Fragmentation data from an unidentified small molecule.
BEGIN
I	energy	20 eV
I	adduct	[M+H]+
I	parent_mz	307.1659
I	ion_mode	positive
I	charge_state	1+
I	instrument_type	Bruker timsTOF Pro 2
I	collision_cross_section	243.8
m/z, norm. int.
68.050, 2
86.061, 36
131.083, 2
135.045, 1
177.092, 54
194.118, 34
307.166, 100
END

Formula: C16H22N2O4
Smiles: CC(C)(CNC(=O)C1CC(O)CN1)c1ccc2c(c1)OCO2
